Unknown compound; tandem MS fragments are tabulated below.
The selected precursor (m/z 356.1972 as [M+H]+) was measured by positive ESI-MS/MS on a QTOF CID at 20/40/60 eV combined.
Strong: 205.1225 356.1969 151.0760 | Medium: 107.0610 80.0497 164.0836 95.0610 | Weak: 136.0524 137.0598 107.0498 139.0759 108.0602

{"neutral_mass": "355.1896", "precursor_ion": "C20H26N3O3+", "fragments": "205.1225 C13H17O2+; 164.0836 C8H10N3O+; 151.0760 C9H11O2+; 107.0610 C6H7N2+; 80.0497 C5H6N+", "formula": "C20H25N3O3", "rdbe": "10", "groups": "amide; methoxy; benzene ring; pyrazole", "smiles": "COc1ccc(C2(C(=O)N3CCc4[nH]ncc4C3)CCCC2)cc1OC"}
